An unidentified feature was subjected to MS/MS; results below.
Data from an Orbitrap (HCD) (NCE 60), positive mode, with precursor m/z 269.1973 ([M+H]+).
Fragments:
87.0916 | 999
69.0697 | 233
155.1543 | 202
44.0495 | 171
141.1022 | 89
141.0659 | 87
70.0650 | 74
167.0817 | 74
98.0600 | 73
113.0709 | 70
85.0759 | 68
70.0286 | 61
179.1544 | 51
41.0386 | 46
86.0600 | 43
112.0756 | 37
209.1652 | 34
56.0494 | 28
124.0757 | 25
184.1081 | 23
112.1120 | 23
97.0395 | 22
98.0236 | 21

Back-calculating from [M+H]+, 269.1973 - 1.0073 yields a neutral mass of 268.1900 Da.
Candidates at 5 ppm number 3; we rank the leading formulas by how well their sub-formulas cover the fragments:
C13H24N4O2 +0.4 ppm, 100%
C8H25ClN8 +3.6 ppm, 46%
C10H25FN4O3 -3.9 ppm, 46%
For C13H24N4O2, m/z 155.1543 corresponds to C9H19N2+; C8H25ClN8 offers no such fragment.
Selected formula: C13H24N4O2 (error +0.4 ppm, RDBE 4).
Assigned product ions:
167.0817 C8H11N2O2+, loss of C5H14N2
155.1543 C9H19N2+, loss of C4H6N2O2
141.1022 C7H13N2O+, loss of C6H12N2O
141.0659 C6H9N2O2+, loss of C7H16N2
98.0600 C5H8NO+, loss of C8H17N3O
87.0916 C4H11N2+, loss of C9H14N2O2
70.0650 C4H8N+, loss of C9H17N3O2
69.0697 C5H9+, loss of C8H16N4O2
44.0495 C2H6N+, loss of C11H19N3O2
Bond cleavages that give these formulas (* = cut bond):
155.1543 *N1CCN(C2CCCC2)CC1
141.1022 *CCC(=O)N1CCN(*)CC1
87.0916 *N1CCN(*)CC1
69.0697 *C1CCCC1
The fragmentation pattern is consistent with NC(=O)NCCC(=O)N1CCN(C2CCCC2)CC1, formula C13H24N4O2.
